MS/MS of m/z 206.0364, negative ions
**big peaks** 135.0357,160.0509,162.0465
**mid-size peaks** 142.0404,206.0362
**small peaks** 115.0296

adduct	[M-H]-
formula	C9H6FN3O2
fragments	162.0465 C8H5FN3-; 142.0404 C8H4N3-
neutral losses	CO2 (carbon dioxide) to 162.0465
rdbe	8
smiles	O=C(O)c1ccc(-n2cncn2)c(F)c1
instrument	Orbitrap ID-X
collision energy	NCE 20
